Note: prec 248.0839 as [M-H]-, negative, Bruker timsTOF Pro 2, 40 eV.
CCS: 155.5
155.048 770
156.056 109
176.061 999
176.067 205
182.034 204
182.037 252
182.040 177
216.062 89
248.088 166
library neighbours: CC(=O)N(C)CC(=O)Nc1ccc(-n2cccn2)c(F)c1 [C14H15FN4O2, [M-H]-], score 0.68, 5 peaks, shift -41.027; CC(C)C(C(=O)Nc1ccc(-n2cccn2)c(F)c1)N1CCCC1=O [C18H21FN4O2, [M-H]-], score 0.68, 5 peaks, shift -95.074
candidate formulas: C12H12FN3O2 (-0.7 ppm), C7H13ClFN7 (+2.7 ppm), C6H14F3N3O4 (-9.9 ppm); 15 CHNOPSFCl formulas within 10 ppm
formula: C12H12FN3O2
precursor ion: C12H11FN3O2-
smiles: COCC(=O)Nc1ccc(-n2cccn2)c(F)c1
